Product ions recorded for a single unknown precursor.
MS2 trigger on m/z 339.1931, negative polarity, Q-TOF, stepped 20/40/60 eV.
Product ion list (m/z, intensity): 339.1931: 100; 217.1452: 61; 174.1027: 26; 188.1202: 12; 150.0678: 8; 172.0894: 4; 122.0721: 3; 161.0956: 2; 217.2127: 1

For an [M-H]- ion, the uncharged species has mass 339.1931 + 1.0073 = 340.2004 Da.
The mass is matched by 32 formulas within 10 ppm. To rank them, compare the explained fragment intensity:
C17H28N2O5 +1.6 ppm, 99%
C18H24N6O -2.3 ppm, 99%
C15H25FN6O2 -5.7 ppm, 99%
C13H24N8O3 +9.5 ppm, 99%
Coverage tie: C18H24N6O and C17H28N2O5. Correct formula C18H24N6O, mass error -2.3 ppm, RDBE 10.
Main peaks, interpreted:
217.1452 C12H17N4-, loss of C6H6N2O
188.1202 C11H14N3-, loss of C7H9N3O
174.1027 C10H12N3-, loss of C8H11N3O
172.0894 C10H10N3-, loss of C8H13N3O
150.0678 C7H8N3O-, loss of C11H15N3
We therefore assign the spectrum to C1C(c2nc(C3CC3)n[nH]2)C(C2CC2)CN1C(=O)c1n[nH]c(C)c1C, a compound of formula C18H24N6O.
The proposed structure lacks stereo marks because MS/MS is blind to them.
